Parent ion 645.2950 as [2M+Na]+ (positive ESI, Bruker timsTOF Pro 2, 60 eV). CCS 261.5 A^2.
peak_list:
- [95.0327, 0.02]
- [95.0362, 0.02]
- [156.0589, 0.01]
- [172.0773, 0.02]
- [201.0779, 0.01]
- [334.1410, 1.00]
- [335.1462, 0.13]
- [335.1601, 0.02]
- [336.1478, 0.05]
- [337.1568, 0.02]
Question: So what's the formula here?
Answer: C19H21NO3
Question: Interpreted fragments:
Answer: 334.1410 C19H21NNaO3+
Question: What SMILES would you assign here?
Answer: O=C(COc1ccc2c(c1)CCC2)NCCOc1ccccc1
